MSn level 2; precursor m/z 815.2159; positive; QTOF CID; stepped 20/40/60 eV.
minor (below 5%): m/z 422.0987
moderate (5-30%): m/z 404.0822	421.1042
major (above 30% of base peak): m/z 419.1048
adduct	[2M+Na]+
formula	C21H20N2O4S
